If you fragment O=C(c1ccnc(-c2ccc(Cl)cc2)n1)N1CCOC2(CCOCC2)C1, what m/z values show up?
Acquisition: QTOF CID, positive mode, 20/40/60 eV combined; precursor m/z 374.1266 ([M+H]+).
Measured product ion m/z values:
(97.066 6)
(138.012 6)
(140.108 6)
(155.061 3)
(162.011 5)
(189.022 33)
(191.038 23)
(216.033 5)
(235.028 3)
(260.060 29)
(275.096 4)
(278.071 13)
(346.132 4)
(356.116 5)
(374.128 100)
